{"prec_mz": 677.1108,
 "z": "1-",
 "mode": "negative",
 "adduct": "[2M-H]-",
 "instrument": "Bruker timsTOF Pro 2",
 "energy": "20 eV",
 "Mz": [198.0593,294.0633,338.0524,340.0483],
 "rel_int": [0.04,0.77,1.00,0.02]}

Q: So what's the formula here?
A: C15H17NO4S2
Q: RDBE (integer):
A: 8
Q: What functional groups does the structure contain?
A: carboxylic acid; sulfonamide; benzene ring; thiophene
Q: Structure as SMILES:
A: c1(S(=O)(=O)NCCc2ccc(CC(=O)O)cc2)ccc(C)s1
